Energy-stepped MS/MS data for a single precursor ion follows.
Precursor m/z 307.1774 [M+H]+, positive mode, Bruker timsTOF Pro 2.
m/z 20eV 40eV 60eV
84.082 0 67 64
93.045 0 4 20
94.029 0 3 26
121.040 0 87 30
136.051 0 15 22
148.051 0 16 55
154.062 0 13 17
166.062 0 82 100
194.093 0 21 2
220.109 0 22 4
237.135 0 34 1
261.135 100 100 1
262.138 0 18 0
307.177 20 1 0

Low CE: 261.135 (C13H17N4O2+) most intense. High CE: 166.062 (C7H8N3O2+) most intense.
- Annotate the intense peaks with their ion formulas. 261.135 C13H17N4O2+, 237.135 C11H17N4O2+, 220.109 C11H14N3O2+, 194.093 C9H12N3O2+, 166.062 C7H8N3O2+, 154.062 C6H8N3O2+, 148.051 C7H6N3O+, 136.051 C6H6N3O+
- Chemical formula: C15H22N4O3
- Compound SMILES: CCOC(=O)c1cnc(NCC2CCN(C(C)=O)C2)nc1C
